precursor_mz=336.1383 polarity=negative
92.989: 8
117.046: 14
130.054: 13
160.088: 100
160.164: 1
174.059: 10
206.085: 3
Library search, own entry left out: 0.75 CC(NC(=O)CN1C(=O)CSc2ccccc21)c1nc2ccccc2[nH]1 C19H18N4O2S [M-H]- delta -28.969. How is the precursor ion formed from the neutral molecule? [M-H]-. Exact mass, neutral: 337.1460. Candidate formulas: C16H23N3O3S (-1.3 ppm), C21H20FNO2 (-6.6 ppm), C13H22ClF2N5O (-7.5 ppm), C10H21FN7O3P (+8.4 ppm); 48 CHNOPSFCl formulas within 10 ppm. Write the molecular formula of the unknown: C16H23N3O3S. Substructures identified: methoxy; sulfonamide; benzene ring; imidazole. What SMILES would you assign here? COC1(CS(=O)(=O)N(C)Cc2nc3ccccc3[nH]2)CCCC1. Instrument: Bruker timsTOF Pro 2. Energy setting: 40 eV. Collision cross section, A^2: 175.3.
